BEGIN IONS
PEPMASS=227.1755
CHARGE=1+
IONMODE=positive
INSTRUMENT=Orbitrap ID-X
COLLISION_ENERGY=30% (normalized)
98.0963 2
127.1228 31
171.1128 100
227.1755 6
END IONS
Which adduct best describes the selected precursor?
[M+H]+
Monoisotopic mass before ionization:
226.1681
Formula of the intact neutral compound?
C12H22N2O2
Q: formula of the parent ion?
C12H23N2O2+
Neutral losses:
C4H8 (butene) to 171.1128; C5H8O2 (a Boc group, as isobutene + CO2) to 127.1228
Best-matching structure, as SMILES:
CC(C)(C)OC(=O)N1CC2(CCNCC2)C1
